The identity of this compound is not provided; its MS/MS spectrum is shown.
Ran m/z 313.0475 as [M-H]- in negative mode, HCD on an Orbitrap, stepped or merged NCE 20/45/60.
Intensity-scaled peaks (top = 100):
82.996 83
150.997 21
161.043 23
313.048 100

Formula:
C16H14N2OS2
Compound:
N-[4-(2,5-dimethylphenyl)-1,3-thiazol-2-yl]thiophene-2-carboxamide
Can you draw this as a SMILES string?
Cc1ccc(C)c(-c2csc(NC(=O)c3cccs3)n2)c1
